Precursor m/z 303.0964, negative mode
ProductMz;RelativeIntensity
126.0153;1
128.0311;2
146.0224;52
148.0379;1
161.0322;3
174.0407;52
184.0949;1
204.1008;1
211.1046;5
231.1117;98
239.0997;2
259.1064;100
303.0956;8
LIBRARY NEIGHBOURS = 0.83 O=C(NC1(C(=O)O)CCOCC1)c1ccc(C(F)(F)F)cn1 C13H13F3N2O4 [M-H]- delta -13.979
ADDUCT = [M-H]-
NEUTRAL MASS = 304.1035
CANDIDATE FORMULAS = C13H15F3N2O3 (+0.7 ppm), C14H19F2O3P (-1.0 ppm), C10H20Cl2F2N4 (+1.2 ppm), C11H15ClF2N6 (+7.2 ppm), C11H23ClFO4P (+9.9 ppm); 46 CHNOPSFCl formulas within 10 ppm
FORMULA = C13H15F3N2O3
FRAGMENTS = 259.1064 C12H14F3N2O-; 231.1117 C11H14F3N2-; 174.0407 C7H5F3N2-
NEUTRAL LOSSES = CO2 (carbon dioxide) to 259.1064
RDBE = 6
GROUPS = carboxylic acid; amide; pyridine; trifluoromethyl
SMILES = CCC(C)C(NC(=O)c1ccc(C(F)(F)F)cn1)C(=O)O
NAME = (2S,3S)-3-methyl-2-{[5-(trifluoromethyl)pyridin-2-yl]formamido}pentanoic acid
INSTRUMENT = Bruker timsTOF Pro 2
COLLISION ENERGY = 20 eV
CCS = 182.4
